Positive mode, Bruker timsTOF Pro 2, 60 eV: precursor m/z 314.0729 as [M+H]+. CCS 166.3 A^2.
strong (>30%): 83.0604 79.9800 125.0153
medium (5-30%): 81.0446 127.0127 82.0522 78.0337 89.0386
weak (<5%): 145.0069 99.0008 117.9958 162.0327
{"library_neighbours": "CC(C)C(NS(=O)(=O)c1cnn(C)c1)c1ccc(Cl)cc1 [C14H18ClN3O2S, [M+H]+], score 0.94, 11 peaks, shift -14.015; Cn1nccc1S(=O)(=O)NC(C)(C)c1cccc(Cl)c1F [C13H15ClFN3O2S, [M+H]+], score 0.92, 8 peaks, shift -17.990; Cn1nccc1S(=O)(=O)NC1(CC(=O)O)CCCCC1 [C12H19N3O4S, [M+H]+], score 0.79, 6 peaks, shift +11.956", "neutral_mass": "313.0652", "candidate_formulas": "C13H16ClN3O2S (+1.4 ppm), C17H13FNO2P (-3.7 ppm), C10H15Cl2F2N5 (-5.2 ppm), C10H20ClN3O2S2 (-9.3 ppm); 62 CHNOPSFCl formulas within 10 ppm", "formula": "C13H16ClN3O2S", "fragments": "125.0153 C7H6Cl+, 83.0604 C4H7N2+, 82.0522 C4H6N2+, 81.0446 C4H5N2+, 79.9800 H2NO2S+", "smiles": "c1cc(Cl)cc(C(CC)NS(=O)(=O)c2cnn(C)c2)c1"}
